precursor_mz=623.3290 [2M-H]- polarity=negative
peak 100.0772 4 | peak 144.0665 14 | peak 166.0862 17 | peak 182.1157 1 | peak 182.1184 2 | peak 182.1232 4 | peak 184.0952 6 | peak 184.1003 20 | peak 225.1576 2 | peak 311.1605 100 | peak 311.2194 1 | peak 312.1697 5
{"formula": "C15H24N2O5", "fragments": "311.1605 C15H23N2O5-; 166.0862 C9H12NO2-; 144.0665 C6H10NO3-", "groups": "carboxylic acid; amide; morpholine", "smiles": "CC(=O)NC(C(=O)N1CCOC(CC(=O)O)C1)C1CCCC1", "name": "2-[4-(2-cyclopentyl-2-acetamidoacetyl)morpholin-2-yl]acetic acid", "instrument": "Bruker timsTOF Pro 2", "collision_energy": "40 eV", "ccs": "239.5"}
